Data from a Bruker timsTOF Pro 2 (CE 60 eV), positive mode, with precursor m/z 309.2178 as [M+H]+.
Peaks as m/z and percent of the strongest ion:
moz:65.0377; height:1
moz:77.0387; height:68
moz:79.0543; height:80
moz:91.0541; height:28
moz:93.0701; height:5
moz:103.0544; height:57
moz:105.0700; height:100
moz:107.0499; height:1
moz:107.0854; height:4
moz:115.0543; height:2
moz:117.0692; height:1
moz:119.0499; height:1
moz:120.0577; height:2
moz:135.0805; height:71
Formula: C17H28N2O3
Smiles: CCOCc1cc(CN(C)CC2CC(O)CN2)ccc1OC
Name: (3R,5S)-5-[({[3-(ethoxymethyl)-4-methoxyphenyl]methyl}(methyl)amino)methyl]pyrrolidin-3-ol
